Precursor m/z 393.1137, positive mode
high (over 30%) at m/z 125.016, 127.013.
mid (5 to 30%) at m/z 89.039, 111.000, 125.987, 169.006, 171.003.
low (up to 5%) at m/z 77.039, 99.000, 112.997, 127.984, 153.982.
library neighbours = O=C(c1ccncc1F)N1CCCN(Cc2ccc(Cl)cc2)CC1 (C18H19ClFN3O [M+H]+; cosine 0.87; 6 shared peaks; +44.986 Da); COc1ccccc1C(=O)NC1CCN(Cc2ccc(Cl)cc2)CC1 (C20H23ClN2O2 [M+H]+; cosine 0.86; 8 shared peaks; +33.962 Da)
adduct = [M+H]+
formula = C20H22Cl2N2O2
fragments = 169.006 C8H6ClO2+; 125.016 C7H6Cl+; 111.000 C6H4Cl+; 99.000 C5H4Cl+; 89.039 C7H5+
rdbe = 10
smiles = COc1ccc(Cl)cc1C(=O)NC1CCN(Cc2ccc(Cl)cc2)CC1
instrument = Bruker timsTOF Pro 2
collision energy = 60 eV
ccs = 195.1
